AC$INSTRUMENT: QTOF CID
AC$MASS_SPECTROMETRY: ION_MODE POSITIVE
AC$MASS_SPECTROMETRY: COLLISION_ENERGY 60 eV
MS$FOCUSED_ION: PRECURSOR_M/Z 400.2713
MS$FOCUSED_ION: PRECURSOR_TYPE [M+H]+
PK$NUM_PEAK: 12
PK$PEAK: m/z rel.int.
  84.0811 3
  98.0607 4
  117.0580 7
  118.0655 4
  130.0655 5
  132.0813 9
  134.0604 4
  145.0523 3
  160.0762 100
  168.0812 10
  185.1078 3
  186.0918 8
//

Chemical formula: C22H33N5O2
Resolved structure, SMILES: NC1CCN(c2ccccc2C(=O)NC2CCCN(C(=O)N3CCCC3)C2)CC1
